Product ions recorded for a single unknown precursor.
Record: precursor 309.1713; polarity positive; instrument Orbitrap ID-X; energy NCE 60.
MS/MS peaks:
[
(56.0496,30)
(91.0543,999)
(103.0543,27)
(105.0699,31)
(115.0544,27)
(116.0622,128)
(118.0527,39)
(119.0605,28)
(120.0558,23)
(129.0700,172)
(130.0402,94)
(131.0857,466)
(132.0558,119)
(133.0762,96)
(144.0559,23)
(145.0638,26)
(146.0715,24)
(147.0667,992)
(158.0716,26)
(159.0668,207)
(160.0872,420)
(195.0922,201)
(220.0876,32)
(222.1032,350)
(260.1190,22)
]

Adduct [M+H]+ -> M = 309.1713 - 1.0073 = 308.1640 Da
For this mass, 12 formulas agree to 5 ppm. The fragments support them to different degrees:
C18H20N4O +1.0 ppm, 100%
C8H18F2N10O +2.3 ppm, 51%
C15H21FN4O2 -2.7 ppm, 87%
C16H25N2O2P -4.4 ppm, 44%
C8H21FN10S -4.9 ppm, 51%
Fragment-based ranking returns C18H20N4O; error = +1.0 ppm, RDBE = 11.
Fragments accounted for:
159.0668 C8H7N4+, loss of C10H14O
147.0667 C7H7N4+, loss of C11H14O
131.0857 C10H11+, loss of C8H10N4O
129.0700 C10H9+, loss of C8H12N4O
91.0543 C7H7+, loss of C11H14N4O
It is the C18H20N4O compound drawn as CCC(CNc1ncnc2cnccc12)(OC)c1ccccc1.
Why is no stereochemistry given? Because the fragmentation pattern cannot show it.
